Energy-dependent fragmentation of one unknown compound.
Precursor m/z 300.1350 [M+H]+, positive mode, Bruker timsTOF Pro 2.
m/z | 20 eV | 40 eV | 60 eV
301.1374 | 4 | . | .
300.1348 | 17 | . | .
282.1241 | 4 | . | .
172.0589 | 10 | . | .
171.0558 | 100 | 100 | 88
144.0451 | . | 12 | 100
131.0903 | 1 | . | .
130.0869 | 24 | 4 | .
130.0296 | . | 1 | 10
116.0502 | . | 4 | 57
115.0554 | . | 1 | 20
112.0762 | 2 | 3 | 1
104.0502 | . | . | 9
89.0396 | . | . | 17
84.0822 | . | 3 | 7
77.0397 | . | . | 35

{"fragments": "171.0558 C10H7N2O+; 130.0869 C6H12NO2+; 77.0397 C6H5+", "formula": "C16H17N3O3", "smiles": "O=C(O)C1CCCN(C(=O)c2c[nH]nc2-c2ccccc2)C1"}
